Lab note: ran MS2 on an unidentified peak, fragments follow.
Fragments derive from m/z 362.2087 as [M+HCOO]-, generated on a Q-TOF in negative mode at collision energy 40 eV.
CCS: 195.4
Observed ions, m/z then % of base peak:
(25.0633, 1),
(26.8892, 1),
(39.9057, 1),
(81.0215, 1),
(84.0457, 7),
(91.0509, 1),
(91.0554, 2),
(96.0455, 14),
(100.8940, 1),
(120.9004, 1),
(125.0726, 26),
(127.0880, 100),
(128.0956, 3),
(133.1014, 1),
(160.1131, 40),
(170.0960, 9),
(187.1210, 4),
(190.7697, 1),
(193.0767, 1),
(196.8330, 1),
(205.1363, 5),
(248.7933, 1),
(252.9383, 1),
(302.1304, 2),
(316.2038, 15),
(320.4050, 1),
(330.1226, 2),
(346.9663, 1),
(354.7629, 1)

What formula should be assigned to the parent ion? C19H28N3O4-. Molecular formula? C18H27N3O2. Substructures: lactam; urea; benzene ring. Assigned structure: CC(C)Cc1ccccc1CNC(=O)NC1CCC(=O)N(C)C1. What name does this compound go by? 1-(1-methyl-6-oxopiperidin-3-yl)-3-{[2-(2-methylpropyl)phenyl]methyl}urea.
